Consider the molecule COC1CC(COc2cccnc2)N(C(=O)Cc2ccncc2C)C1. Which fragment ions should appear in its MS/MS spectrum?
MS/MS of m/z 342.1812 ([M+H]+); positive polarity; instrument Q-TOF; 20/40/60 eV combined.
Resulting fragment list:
247.145[1000] = C14H19N2O2+; 82.065[183] = C5H8N+; 161.102[119]; 106.066[80] = C7H8N+; 134.059[78]; 77.040[71] = C6H5+; 176.133[63] = C11H16N2+; 342.188[35] = C19H24N3O3+; 248.162[23]
Collision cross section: 203.0
